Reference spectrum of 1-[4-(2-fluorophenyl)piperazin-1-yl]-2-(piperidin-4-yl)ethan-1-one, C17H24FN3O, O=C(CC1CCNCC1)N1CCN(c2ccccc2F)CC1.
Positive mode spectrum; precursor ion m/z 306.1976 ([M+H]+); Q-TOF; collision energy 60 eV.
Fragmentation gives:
80.0502 119, 82.0657 999 (C5H8N+), 83.0497 104 (C5H7O+), 91.0545 81 (C7H7+), 98.0968 34 (C6H12N+), 117.0586 43, 118.0656 53 (C8H8N+), 122.0410 54 (C7H5FN+), 126.0920 97 (C7H12NO+), 136.0561 43 (C8H7FN+), 138.0723 568 (C8H9FN+), 181.1147 48 (C10H14FN2+)
